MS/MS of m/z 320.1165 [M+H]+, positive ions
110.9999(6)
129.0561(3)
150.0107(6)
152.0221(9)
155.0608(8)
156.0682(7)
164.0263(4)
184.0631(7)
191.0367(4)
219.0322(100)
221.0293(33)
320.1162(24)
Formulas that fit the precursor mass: C16H18ClN3O2 (+1.5 ppm), C9H20F2N3O5P (-5.1 ppm), C10H23Cl2N3O4 (+8.3 ppm); 56 CHNOPSFCl formulas within 10 ppm
What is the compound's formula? C16H18ClN3O2
MS2 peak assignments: 219.0322 C11H8ClN2O+, 191.0367 C10H8ClN2+, 156.0682 C10H8N2+, 155.0608 C10H7N2+, 110.9999 C6H4Cl+
In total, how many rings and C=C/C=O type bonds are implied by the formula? 9
Any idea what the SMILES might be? Cc1c(C(=O)N2CCOCC2C)cnn1-c1ccc(Cl)cc1
So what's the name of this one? 4-[1-(4-chlorophenyl)-5-methyl-1H-pyrazole-4-carbonyl]-3-methylmorpholine
Instrument: Bruker timsTOF Pro 2
Which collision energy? 20/40/60 eV combined
CCS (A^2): 178.0
